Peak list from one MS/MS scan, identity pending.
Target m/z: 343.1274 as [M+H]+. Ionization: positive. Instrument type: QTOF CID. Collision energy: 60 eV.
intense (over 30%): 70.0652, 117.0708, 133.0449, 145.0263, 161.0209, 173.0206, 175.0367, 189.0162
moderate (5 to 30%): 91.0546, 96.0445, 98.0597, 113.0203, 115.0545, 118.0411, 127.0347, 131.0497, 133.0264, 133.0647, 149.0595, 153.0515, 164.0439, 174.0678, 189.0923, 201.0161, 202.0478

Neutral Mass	342.1191
Precursor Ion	C16H18F3N2O3+
Fragments	189.0162 C8H4F3O2+, 175.0367 C8H6F3O+, 174.0678 C11H10O2+, 173.0206 C8H4F3O+, 161.0209 C7H4F3O+, 145.0263 C7H4F3+, 115.0545 C9H7+, 70.0652 C4H8N+
Formula	C16H17F3N2O3
Rdbe	8
Groups	amide, lactam, benzene ring, trifluoromethyl
Name	N-(6-oxopiperidin-3-yl)-2-(prop-2-en-1-yloxy)-5-(trifluoromethyl)benzamide
Smiles	C=CCOc1ccc(C(F)(F)F)cc1C(=O)NC1CCC(=O)NC1
